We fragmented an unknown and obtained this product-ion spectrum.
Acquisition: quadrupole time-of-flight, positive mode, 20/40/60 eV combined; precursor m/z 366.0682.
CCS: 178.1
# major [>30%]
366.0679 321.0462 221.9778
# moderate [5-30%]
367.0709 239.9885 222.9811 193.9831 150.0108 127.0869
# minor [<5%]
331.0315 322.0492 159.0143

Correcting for [M+H]+, the parent compound comes out at 366.0682 - 1.0073 = 365.0609 Da.
135 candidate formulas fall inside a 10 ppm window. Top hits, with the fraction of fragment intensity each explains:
C12H17FN3O5PS -0.4 ppm, 94%
C11H13F2N5O5S +1.0 ppm, 94%
C9H15F4N5O2S2 +1.6 ppm, 94%
C16H16ClN3O3S +2.3 ppm, 94%
C9H15F3N3O7P +2.6 ppm, 91%
Fragments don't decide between C16H16ClN3O3S and C11H13F2N5O5S here. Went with C16H16ClN3O3S (+2.3 ppm, RDBE 10).
Can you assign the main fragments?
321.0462 C15H14ClN2O2S+, loss of formamide (or NH3 + CO) (CH3NO)
221.9778 C10H5ClNOS+, loss of C6H12N2O2
193.9831 C9H5ClNS+, loss of C7H12N2O3
159.0143 C9H5NS+, loss of C7H12ClN2O3
127.0869 C6H11N2O+, loss of C10H6ClNO2S
Substructure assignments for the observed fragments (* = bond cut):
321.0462 *C1(O)CCCN(C(=O)c2csc(-c3cccc(Cl)c3)n2)C1
221.9778 *C(=O)c1csc(-c2cccc(Cl)c2)n1
193.9831 *c1csc(-c2cccc(Cl)c2)n1
159.0143 *c1cccc(-c2nc(*)cs2)c1
The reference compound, NC(=O)C1(O)CCCN(C(=O)c2csc(-c3cccc(Cl)c3)n2)C1, has the formula C16H16ClN3O3S.
